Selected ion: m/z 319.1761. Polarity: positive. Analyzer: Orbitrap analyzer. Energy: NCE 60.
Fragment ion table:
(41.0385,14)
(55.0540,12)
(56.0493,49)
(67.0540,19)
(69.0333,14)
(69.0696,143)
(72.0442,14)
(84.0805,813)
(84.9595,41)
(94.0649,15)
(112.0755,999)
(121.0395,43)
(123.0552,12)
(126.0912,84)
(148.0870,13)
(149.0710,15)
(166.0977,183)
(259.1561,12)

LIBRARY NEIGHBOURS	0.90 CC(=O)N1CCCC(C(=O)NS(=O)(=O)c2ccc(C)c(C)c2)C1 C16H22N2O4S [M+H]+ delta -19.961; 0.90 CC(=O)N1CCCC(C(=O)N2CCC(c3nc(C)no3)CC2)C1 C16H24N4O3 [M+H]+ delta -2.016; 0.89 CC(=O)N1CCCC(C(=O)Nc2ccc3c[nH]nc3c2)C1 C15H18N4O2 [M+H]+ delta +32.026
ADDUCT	[M+H]+
FORMULA	C16H22N4O3
FRAGMENTS	166.0977 C8H12N3O+; 112.0755 C6H10NO+; 84.0805 C5H10N+
SMILES	C1CC(C(=O)Nc2cc(C(=O)N(C)C)ccn2)CN(C(C)=O)C1
